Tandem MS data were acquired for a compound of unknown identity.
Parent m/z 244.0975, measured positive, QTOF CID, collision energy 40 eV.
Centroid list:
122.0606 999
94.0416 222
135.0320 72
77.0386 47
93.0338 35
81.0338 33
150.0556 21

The [M+H]+ assignment implies a neutral mass of 244.0975 - 1.0073 = 243.0902 Da.
Within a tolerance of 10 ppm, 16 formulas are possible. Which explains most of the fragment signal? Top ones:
C7H13N7OS 0.0 ppm, 100%
C11H14FNO4 -1.9 ppm, 100%
C14H13NO3 +2.8 ppm, 100%
Candidate C14H13NO3 preferred (+2.8 ppm, RDBE 9); candidates such as C7H13N7OS achieve the same coverage only with more heteroatom kinds.
Main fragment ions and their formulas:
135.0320 C7H5NO2+, loss of C7H9O
122.0606 C7H8NO+, loss of C7H6O2
94.0416 C6H6O+, loss of C8H8NO2
93.0338 C6H5O+, loss of C8H9NO2
77.0386 C6H5+, loss of C8H9NO3; phenyl
Q: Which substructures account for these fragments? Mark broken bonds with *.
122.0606 *N(C)c1ccc(O)cc1
77.0386 *c1ccccc1
The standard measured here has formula C14H13NO3 and structure CN(C(=O)Oc1ccccc1)c1ccc(O)cc1.
